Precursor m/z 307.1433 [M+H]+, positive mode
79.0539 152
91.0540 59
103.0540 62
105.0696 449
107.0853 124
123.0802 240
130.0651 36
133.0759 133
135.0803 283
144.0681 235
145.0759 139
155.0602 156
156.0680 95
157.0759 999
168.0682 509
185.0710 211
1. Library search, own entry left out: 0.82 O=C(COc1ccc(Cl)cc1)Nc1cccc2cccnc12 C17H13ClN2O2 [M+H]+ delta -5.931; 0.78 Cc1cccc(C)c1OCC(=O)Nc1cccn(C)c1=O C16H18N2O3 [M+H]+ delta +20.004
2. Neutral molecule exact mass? 306.1368
3. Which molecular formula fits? C19H18N2O2
4. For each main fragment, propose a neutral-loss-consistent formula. 185.0710 C11H9N2O+, 168.0682 C11H8N2+, 157.0759 C10H9N2+, 155.0602 C10H7N2+, 144.0681 C9H8N2+, 135.0803 C9H11O+, 123.0802 C8H11O+, 105.0696 C8H9+
5. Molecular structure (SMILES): Cc1cc(C)cc(OCC(=O)Nc2cccc3cccnc23)c1
6. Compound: 2-(3,5-dimethylphenoxy)-N-(quinolin-8-yl)acetamide
7. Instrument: Orbitrap ID-X
8. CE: NCE 60%
